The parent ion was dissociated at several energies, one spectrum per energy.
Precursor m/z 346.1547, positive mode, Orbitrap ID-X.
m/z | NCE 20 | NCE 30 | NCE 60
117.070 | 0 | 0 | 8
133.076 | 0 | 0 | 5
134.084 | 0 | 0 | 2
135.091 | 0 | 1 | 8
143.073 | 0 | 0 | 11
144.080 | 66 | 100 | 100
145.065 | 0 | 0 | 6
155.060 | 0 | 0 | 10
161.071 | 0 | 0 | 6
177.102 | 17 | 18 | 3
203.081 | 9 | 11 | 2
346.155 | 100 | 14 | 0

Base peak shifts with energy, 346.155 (C21H20N3O2+) first, then 144.080 (C10H10N+) at the top of the ramp.
adduct: [M+H]+
fragments: 203.081 C11H11N2O2+, 177.102 C10H13N2O+, 155.060 C10H7N2+, 144.080 C10H10N+, 143.073 C10H9N+
formula: C21H19N3O2
smiles: CC(=O)N1CCc2cc(NC(=O)Nc3cccc4ccccc34)ccc21
